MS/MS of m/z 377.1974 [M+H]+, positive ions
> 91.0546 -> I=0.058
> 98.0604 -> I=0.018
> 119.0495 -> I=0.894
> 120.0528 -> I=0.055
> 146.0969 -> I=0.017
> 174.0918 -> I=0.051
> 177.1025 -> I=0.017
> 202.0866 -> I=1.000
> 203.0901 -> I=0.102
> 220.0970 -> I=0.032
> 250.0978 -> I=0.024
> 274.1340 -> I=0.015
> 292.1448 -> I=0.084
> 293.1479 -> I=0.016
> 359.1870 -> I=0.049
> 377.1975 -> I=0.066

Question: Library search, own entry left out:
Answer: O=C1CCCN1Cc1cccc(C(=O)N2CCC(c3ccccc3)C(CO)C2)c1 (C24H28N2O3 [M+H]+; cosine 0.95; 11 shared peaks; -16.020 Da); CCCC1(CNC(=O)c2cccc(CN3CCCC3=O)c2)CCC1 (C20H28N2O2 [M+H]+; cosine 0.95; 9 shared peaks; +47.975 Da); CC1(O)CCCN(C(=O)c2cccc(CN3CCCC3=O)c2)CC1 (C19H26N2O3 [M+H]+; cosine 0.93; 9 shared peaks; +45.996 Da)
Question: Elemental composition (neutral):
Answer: C22H24N4O2
Question: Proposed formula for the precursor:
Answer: C22H25N4O2+
Question: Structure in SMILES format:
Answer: CCCn1c(NC(=O)c2cccc(CN3CCCC3=O)c2)nc2ccccc21
Question: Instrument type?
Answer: Bruker timsTOF Pro 2
Question: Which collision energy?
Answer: 40 eV
Question: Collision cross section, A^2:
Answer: 189.8
